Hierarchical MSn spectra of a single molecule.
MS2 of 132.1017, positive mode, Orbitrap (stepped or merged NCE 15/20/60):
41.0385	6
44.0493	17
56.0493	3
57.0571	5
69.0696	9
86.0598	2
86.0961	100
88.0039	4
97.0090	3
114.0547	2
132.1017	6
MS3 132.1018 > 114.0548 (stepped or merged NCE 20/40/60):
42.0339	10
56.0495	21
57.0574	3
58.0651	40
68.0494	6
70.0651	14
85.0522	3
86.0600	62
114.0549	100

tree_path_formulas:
C6H14NO2+ -(CH6)-> C5H8NO2+
Adduct	[M+H]+
Formula	C6H13NO2
Class	Organic acids and derivatives > Carboxylic acids and derivatives > Amino acids, peptides, and analogues
Smiles	CCC(C)C(N)C(=O)O
